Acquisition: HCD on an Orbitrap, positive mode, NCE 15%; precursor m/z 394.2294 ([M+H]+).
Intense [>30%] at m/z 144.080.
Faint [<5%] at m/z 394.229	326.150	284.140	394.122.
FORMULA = C24H28FN3O
SMILES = c12ccccc1n(C)cc2CN1CCC(C(=O)NC(C)c2ccc(F)cc2)CC1
